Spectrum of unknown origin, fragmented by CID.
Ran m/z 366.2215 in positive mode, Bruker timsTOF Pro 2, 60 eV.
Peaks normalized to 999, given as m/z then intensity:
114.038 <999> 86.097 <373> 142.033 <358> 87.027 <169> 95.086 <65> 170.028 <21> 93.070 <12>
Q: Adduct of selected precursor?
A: [M+H]+
Q: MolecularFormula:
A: C19H31N3O2S
Q: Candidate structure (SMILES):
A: Cc1sc(=O)n(CC(=O)NCC2(N3CCCCC3)CCCCC2)c1C
